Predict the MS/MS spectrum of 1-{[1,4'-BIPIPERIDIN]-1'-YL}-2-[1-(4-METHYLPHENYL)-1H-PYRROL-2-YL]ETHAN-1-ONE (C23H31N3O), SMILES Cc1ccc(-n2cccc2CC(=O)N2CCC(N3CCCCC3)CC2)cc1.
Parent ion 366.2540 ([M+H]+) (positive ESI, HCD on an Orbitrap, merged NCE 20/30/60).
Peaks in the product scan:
- Intense (30-100%): 170.0961 [C12H12N+] / 198.0910 [C13H12NO+] / 366.2534 [C23H32N3O+]
- Moderate (5-30%): 56.0492 [C3H6N+] / 84.0804 [C5H10N+] / 86.0960 [C5H12N+] / 155.0725 [C11H9N+] / 169.1696 [C10H21N2+]
- Faint (0-5%): 55.0540 [C4H7+] / 143.0852 / 281.1648 [C18H21N2O+] / 283.1805 [C18H23N2O+]
